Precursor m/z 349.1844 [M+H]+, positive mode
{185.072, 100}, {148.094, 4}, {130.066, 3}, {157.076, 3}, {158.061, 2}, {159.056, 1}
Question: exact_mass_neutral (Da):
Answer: 348.1762
Question: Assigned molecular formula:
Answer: C18H22F2N4O
Question: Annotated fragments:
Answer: 185.072 C11H9N2O+; 148.094 C7H12F2N+
Question: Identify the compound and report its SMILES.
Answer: Cc1ccccc1-n1cc(C(=O)NC2CCN(CC(F)F)CC2)cn1
Question: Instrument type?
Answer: Bruker timsTOF Pro 2
Question: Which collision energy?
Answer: 40 eV
Question: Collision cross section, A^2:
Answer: 186.4
